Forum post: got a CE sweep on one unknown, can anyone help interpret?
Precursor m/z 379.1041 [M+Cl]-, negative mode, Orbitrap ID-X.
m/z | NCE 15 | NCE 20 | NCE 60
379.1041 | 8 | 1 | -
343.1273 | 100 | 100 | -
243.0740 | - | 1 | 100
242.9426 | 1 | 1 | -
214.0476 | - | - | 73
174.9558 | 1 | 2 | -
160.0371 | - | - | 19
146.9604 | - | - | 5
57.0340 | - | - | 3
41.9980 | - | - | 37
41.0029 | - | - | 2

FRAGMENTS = 343.1273 C16H18F3N2O3-, 41.9980 CNO-
FORMULA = C16H19F3N2O3
SMILES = CC(C)(C)OC(=O)N1CC(C(=O)Nc2cccc(C(F)(F)F)c2)C1
